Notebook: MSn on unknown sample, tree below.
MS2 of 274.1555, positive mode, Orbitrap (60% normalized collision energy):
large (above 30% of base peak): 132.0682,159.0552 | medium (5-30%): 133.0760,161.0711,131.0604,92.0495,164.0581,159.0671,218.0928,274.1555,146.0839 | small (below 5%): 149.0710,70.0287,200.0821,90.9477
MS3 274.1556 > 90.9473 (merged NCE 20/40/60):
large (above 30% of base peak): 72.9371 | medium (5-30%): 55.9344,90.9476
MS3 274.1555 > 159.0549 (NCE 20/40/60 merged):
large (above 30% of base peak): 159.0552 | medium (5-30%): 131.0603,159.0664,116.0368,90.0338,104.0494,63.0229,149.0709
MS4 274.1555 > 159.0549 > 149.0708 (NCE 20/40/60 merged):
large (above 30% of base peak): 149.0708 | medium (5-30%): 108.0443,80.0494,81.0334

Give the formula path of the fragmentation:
C15H20N3O2+ -(C6H13NO)-> C9H7N2O+
ADDUCT	[M+H]+
FORMULA	C15H19N3O2
SMILES	CCC1COCCN1C(=O)c1ccc2c(c1)ncn2C
